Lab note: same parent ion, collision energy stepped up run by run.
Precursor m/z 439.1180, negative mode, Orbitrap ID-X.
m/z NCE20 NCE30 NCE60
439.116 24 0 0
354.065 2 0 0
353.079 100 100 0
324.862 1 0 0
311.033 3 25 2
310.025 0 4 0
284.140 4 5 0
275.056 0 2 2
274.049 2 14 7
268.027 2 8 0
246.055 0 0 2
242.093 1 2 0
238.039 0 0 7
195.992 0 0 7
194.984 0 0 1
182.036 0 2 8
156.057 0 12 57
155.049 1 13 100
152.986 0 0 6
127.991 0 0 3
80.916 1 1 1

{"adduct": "[M-H]-", "fragments": "311.033 C15H8ClN4O2-; 156.057 C9H6N3-", "formula": "C22H21ClN4O4", "class": "Organoheterocyclic compounds > Indoles and derivatives > N-alkylindoles", "smiles": "CC(C)Oc1ncc(-c2nc(-c3cccc4c3ccn4CCCC(=O)O)no2)cc1Cl"}
